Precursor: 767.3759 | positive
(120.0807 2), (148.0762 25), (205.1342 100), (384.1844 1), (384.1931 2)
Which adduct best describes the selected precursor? [2M+H]+
Molecular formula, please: C21H25N3O4
Elemental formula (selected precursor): C42H51N6O8+
Assign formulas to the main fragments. 205.1342 C12H17N2O+, 148.0762 C9H10NO+
What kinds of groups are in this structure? amide; tertiary amine; benzene ring
SMILES: CNC(=O)c1ccc(CN(C)C(C)C(=O)Nc2ccc3c(c2)OCCO3)cc1
Instrument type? Bruker timsTOF Pro 2
Collision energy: 60 eV
Collision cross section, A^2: 273.1
